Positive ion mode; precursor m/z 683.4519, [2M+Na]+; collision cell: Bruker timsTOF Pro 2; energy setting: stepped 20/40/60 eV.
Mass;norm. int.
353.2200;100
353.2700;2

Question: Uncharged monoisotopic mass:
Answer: 330.2307
Question: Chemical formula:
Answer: C20H30N2O2
Question: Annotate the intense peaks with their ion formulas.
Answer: 353.2200 C20H30N2NaO2+
